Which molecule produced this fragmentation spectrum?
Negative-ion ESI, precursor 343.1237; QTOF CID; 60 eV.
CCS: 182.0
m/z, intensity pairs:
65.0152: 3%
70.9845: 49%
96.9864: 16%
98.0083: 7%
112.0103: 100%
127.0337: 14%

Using [M-H]-, the arithmetic 343.1237 + 1.0073 gives 344.1310 Da for M.
Elemental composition C17H20N4O2S (+0.8 ppm, RDBE 10), picked from 72 formulas within 10 ppm.
So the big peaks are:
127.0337 C5H7N2S-, loss of C12H12N2O2
112.0103 C4H4N2S-, loss of C13H15N2O2
98.0083 C4H4NS-, loss of C13H15N3O2
Substructure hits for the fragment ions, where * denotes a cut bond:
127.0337 *c1c(C)nsc1NC
98.0083 *c1snc(C)c1*
With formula C17H20N4O2S, the structure that explains the spectrum is CNc1snc(C)c1C(=O)NCc1cccc(N2CCCC2=O)c1.
